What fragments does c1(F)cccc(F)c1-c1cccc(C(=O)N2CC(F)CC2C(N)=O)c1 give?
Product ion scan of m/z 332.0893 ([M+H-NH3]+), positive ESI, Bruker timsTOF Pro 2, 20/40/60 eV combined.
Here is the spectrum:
Tall: 217.0464 [C13H7F2O+],189.0514 [C12H7F2+],188.0437 [C12H6F2+]
Medium: 169.0454
Short: 304.0944 [C17H13F3NO+]
CCS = 171.7
